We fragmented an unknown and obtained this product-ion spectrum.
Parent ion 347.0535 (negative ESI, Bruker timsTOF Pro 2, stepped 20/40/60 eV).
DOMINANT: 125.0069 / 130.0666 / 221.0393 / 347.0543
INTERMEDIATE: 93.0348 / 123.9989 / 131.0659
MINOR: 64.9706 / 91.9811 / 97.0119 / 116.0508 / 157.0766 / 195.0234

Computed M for [M-H]-: 347.0535 + 1.0073 = 348.0608
Considering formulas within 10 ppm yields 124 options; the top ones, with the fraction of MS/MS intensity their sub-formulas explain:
C8H18ClFN6O2S2 +0.7 ppm, 98%
C9H13F4N4O4P -0.8 ppm, 96%
C16H16N2O3S2 +1.6 ppm, 100%
C13H17FN2O4S2 -1.7 ppm, 100%
C11H11F3N6O2S -2.5 ppm, 97%
Tie-break: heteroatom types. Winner C16H16N2O3S2 (+1.6 ppm, RDBE 10); runner-up C13H17FN2O4S2 needs more element kinds.
Fragment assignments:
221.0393 C10H9N2O2S-, loss of C6H6OS
125.0069 C6H5OS-, loss of C10H10N2O2S
123.9989 C6H4OS-, loss of C10H11N2O2S
116.0508 C8H6N-, loss of C8H9NO3S2
97.0119 C5H5S-, loss of C11H10N2O3S
Taken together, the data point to c1(C)cc(C#N)ccc1S(=O)(=O)NCCS(=O)c1ccccc1 (C16H16N2O3S2).
